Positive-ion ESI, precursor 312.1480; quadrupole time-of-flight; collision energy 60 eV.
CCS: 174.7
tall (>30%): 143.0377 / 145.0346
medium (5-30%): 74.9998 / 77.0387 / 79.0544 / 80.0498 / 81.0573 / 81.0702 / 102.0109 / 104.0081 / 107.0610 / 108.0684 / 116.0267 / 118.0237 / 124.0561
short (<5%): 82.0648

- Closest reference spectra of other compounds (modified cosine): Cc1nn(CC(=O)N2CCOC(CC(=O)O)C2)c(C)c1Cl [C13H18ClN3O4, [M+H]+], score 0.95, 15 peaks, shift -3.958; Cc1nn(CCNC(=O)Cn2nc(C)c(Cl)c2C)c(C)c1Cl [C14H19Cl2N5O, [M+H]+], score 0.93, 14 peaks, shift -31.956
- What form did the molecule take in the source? [M+H]+
- What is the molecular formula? C15H22ClN3O2
- Key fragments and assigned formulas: 143.0377 C6H8ClN2+, 81.0573 C5H7N+, 80.0498 C5H6N+, 79.0544 C6H7+, 77.0387 C6H5+
- Molecular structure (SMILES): C12CCCCC1OCCN2C(=O)Cn1nc(C)c(Cl)c1C
- Identify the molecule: 2-(4-chloro-3,5-dimethyl-1H-pyrazol-1-yl)-1-(octahydro-2H-1,4-benzoxazin-4-yl)ethan-1-one
